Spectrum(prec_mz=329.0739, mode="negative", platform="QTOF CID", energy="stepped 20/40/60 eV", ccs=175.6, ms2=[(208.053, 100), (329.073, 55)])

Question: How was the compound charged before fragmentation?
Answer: [M-H]-
Question: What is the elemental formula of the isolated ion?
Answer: C14H18ClN2O3S-
Question: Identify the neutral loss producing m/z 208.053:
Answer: C3H7NO2S
Question: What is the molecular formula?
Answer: C14H19ClN2O3S
Question: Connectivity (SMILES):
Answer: C(CN(C(=O)c1ccc(C)cc1Cl)C1CC1)NS(C)(=O)=O
